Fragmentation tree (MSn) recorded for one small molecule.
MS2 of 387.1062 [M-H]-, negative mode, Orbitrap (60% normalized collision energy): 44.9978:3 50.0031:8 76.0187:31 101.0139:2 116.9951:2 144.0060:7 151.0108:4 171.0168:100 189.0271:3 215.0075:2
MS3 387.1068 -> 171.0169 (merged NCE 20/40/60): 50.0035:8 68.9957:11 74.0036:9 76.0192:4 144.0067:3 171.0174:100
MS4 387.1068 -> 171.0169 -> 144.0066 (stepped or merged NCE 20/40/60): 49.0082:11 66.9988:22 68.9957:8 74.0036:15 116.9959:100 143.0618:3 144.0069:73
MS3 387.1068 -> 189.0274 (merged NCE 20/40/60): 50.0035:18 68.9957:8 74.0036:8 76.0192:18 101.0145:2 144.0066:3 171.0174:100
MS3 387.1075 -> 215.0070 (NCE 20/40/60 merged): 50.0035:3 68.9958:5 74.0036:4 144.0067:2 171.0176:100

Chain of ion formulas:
C19H14F3N4O2- -(C12H12N2O2)-> C7H2F3N2- -(CHN)-> C6HF3N-
Formula	C19H15F3N4O2
Smiles	N#Cc1cc(C(=O)Nc2cccc(CN3CCCC3=O)c2)cnc1C(F)(F)F
